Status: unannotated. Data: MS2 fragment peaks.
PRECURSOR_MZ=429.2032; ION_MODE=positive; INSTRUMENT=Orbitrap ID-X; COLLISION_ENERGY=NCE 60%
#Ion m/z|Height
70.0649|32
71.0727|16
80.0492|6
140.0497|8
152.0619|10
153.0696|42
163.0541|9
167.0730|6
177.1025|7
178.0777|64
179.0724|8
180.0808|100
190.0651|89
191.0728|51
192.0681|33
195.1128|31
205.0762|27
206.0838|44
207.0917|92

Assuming [M+H-H2O]+, what neutral mass results? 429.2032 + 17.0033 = 446.2065 Da.
The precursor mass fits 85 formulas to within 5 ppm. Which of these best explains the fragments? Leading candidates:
C24H26N6O3 -0.3 ppm, 100%
C24H34N2O2S2 +0.7 ppm, 95%
C19H27ClN10O +1.6 ppm, 95%
C18H27N10O2P +2.0 ppm, 95%
Alternative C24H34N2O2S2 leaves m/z 195.1128 unexplained; C24H26N6O3 annotates it as C10H15N2O2+.
The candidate C24H26N6O3 wins on explained fragment intensity; error -0.3 ppm, RDBE 15.
Product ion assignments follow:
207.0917 C14H11N2+, loss of C10H14N4O2
206.0838 C14H10N2+, loss of C10H15N4O2
205.0762 C14H9N2+, loss of C10H16N4O2
195.1128 C10H15N2O2+, loss of C14H10N4
153.0696 C12H9+, loss of C12H16N6O2
Structural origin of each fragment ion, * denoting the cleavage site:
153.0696 *c1ccc(-c2ccccc2*)cc1
These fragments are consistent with Olmesartan, C24H26N6O3 (CCCc1nc(C(C)(C)O)c(C(=O)O)n1Cc1ccc(-c2ccccc2-c2nn[nH]n2)cc1).
Name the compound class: Benzene and substituted derivatives / Biphenyls and derivatives
